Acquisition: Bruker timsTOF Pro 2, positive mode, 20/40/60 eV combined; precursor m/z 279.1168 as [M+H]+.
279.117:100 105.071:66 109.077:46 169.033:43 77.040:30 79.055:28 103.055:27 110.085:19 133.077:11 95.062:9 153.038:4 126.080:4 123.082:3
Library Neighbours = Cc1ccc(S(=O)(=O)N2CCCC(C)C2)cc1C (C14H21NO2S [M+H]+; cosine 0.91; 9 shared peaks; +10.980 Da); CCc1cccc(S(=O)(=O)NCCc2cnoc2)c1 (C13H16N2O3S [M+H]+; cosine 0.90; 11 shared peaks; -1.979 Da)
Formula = C14H18N2O2S
Diagnostic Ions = 77.040 = phenyl
Smiles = CCc1ccc(S(=O)(=O)n2cc(C)nc2CC)cc1
